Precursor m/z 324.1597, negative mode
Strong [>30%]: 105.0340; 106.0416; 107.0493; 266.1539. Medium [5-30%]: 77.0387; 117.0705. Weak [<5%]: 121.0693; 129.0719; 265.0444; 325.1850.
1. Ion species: [M-H]-
2. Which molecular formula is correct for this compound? C20H23NO3
3. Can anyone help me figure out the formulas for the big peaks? 266.1539 C18H20NO-; 107.0493 C7H7O-; 106.0416 C7H6O-; 105.0340 C7H5O-; 77.0387 C6H5-
4. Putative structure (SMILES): CN(Cc1ccc(OCC(=O)O)cc1)CC1CC1c1ccccc1
5. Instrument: Bruker timsTOF Pro 2
6. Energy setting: 40 eV
7. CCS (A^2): 208.3
